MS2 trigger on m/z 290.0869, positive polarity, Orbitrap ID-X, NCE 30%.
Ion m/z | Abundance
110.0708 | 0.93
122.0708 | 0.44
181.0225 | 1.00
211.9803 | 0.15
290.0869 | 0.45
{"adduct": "[M+H]+", "formula": "C13H12FN5S", "smiles": "Cc1nc(C2CN(c3nc4cccc(F)c4s3)C2)n[nH]1"}
